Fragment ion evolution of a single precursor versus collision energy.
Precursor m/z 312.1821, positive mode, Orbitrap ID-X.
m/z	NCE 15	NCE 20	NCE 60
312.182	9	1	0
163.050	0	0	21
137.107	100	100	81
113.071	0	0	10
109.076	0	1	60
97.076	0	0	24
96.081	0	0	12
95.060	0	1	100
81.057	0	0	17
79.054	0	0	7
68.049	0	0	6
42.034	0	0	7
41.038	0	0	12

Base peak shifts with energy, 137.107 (C8H13N2+) first, then 95.060 (C5H7N2+) at the top of the ramp.
Adduct: [M+H]+
Fragments: 137.107 C8H13N2+, 109.076 C6H9N2+, 97.076 C5H9N2+, 95.060 C5H7N2+, 41.038 C3H5+
Formula: C17H21N5O
Smiles: CCCn1nc(C)cc1CN(C)C(=O)c1cn2ccccc2n1
